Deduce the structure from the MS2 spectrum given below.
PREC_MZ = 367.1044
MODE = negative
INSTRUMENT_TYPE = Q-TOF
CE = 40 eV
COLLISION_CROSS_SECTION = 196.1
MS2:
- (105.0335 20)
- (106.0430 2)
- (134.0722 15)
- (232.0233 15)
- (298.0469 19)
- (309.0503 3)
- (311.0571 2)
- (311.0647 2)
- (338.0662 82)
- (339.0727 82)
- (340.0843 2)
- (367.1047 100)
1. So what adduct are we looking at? [M-H]-
2. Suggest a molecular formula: C19H17FN4OS
3. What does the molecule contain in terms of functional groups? benzene ring, thiophene, pyrazole, pyrimidine, aryl fluoride
4. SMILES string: CCn1ccc(Cc2nc3sc(C)c(-c4ccc(F)cc4)c3c(=O)[nH]2)n1
